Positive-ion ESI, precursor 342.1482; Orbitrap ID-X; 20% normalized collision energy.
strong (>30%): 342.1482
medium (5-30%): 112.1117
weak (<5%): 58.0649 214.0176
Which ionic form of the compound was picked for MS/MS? [M+H]+. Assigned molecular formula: C15H23N3O4S. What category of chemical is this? Benzenesulfonamides. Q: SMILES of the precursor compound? CCN1CCCC1CNC(=O)c1cc(S(N)(=O)=O)ccc1OC. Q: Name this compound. Levosulpiride.
